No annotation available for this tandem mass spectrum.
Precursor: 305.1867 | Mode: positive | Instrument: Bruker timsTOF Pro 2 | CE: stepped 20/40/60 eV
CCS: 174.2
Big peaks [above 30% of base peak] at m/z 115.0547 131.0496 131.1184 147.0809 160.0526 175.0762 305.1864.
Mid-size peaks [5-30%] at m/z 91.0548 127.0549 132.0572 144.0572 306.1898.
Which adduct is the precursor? [M+H]+. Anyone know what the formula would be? C17H24N2O3. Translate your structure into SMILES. COc1ccccc1C1CC1C(=O)N1CCN(CCO)CC1. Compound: 2-{4-[2-(2-methoxyphenyl)cyclopropanecarbonyl]piperazin-1-yl}ethan-1-ol.
